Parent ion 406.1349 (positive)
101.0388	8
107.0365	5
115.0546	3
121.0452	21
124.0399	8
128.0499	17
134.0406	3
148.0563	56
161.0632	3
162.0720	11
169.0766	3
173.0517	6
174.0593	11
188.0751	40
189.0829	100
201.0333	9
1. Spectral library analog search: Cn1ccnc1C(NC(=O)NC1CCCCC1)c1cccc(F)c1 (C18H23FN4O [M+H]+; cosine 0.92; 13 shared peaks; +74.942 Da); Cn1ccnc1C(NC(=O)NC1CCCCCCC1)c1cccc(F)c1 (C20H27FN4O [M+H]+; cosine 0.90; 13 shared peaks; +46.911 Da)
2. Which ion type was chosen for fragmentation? [M+H]+
3. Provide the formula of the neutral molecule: C18H20FN5O3S
4. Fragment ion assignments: 189.0829 C11H10FN2+; 173.0517 C10H6FN2+; 169.0766 C11H9N2+; 134.0406 C8H5FN+
5. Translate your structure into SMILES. c1cn(C)c(C(NC(=O)c2cc(S(=O)(=O)NC)cn2C)c2cccc(F)c2)n1
6. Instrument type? Bruker timsTOF Pro 2
7. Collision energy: 60 eV
8. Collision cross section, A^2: 203.0
